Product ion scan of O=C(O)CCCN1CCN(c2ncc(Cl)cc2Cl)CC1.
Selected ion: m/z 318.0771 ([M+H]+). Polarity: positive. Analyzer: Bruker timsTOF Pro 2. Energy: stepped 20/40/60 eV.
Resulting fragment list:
High, over 30%: 188.9985 [C7H7Cl2N2+] / 318.0782 [C13H18Cl2N3O2+]
Mid, 5 to 30%: 69.0339 [C4H5O+] / 84.0809 [C5H10N+] / 87.0443 [C4H7O2+] / 112.0759 [C6H10NO+] / 130.0865 [C6H12NO2+] / 145.9565 [C5H2Cl2N+] / 153.0220 [C7H6ClN2+]
Low, up to 5%: 109.9794 [C5HClN+] / 161.9875 / 162.9830 [C5H5Cl2N2+] / 186.9833 [C7H5Cl2N2+] / 215.0140 [C9H9Cl2N2+] / 232.0406 [C9H12Cl2N3+]
Collision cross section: 171.6
